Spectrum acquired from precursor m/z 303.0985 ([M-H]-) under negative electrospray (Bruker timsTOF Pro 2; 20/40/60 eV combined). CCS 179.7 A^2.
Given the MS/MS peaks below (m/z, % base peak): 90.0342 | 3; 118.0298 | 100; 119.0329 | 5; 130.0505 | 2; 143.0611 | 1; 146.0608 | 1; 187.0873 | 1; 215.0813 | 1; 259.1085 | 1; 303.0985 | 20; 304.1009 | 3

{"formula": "C15H16N2O5", "precursor_ion": "C15H15N2O5-", "fragments": "118.0298 C7H4NO-; 90.0342 C6H4N-", "groups": "carboxylic acid; amide; nitrile; benzene ring; morpholine", "smiles": "C1(C(=O)O)CN(C(=O)C(C)Oc2ccccc2C#N)CCO1"}
